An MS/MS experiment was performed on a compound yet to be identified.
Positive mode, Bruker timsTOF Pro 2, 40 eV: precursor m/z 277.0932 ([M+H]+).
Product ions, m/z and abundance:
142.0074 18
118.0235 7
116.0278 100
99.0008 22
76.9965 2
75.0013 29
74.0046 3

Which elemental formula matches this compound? C10H14F2N4OS. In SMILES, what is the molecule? Cc1nnc(NC(=O)NCCC2CC(F)(F)C2)s1.
